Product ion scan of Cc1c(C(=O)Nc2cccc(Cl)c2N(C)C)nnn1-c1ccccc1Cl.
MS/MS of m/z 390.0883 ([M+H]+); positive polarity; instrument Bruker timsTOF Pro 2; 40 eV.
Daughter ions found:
- large (over 30%): 146.0842 152.0267 154.0422 166.0298 167.0376 180.0447 181.0534 182.0244 192.0217 197.0483 207.0689
- medium (5 to 30%): 131.0731 155.0348
